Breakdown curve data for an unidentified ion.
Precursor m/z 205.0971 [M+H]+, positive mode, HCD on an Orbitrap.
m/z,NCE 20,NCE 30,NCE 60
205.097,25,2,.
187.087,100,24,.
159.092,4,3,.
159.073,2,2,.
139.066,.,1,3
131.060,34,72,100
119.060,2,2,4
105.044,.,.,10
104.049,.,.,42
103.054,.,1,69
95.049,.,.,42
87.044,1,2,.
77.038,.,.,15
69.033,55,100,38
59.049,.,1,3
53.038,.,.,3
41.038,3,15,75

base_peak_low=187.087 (C11H11N2O+); base_peak_high=131.060 (C8H7N2+)
{"formula": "C11H12N2O2", "name": "3-(1H-indazol-1-yl)-2-methylpropanoic acid", "smiles": "CC(Cn1ncc2ccccc21)C(=O)O"}
